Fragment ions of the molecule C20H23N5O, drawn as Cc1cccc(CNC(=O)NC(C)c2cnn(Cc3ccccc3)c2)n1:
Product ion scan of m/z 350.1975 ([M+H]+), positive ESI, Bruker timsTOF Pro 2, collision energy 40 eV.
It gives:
185.1080 44 <C12H13N2+>; 149.0716 9 <C8H9N2O+>; 123.0921 18 <C7H11N2+>; 106.0656 23 <C7H8N+>; 91.0547 100 <C7H7+>
CCS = 184.2
